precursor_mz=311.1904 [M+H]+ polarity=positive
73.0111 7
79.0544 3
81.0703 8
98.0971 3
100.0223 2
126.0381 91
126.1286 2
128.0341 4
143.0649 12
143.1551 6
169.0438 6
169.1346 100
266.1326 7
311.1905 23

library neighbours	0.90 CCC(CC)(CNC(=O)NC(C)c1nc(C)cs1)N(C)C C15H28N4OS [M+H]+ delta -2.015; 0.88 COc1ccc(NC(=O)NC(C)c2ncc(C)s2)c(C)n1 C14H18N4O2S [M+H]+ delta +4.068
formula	C15H26N4OS
smiles	Cc1csc(C(C)NC(=O)NCC2(N(C)C)CCCC2)n1
instrument	Bruker timsTOF Pro 2
collision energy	20/40/60 eV combined
ccs	172.3
